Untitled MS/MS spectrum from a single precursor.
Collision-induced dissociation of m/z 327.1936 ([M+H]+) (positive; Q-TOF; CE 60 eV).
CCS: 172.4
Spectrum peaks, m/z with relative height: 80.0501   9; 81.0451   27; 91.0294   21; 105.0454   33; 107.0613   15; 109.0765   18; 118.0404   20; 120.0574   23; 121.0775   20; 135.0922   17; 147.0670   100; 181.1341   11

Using [M+H]+, the arithmetic 327.1936 - 1.0073 gives 326.1863 Da for M.
Formula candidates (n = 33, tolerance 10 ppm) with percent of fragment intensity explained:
C14H23FN6O2 -1.0 ppm, 100%
C17H22N6O +2.5 ppm, 100%
C15H27N4O2P -2.6 ppm, 100%
C14H26N6OS -7.8 ppm, 100%
Result: C17H22N6O (+2.5 ppm, RDBE 10). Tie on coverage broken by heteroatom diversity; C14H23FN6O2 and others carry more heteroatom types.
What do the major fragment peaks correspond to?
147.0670 C7H7N4+, loss of C10H16N2O
120.0574 C6H6N3+, loss of C11H17N3O
105.0454 C6H5N2+, loss of C11H18N4O
91.0294 C5H3N2+, loss of C12H20N4O
81.0451 C4H5N2+, loss of C13H18N4O
Output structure C1CCC(CNc2nc(C)cc(C#N)n2)C(c2ccnn2CC)O1, formula C17H22N6O.
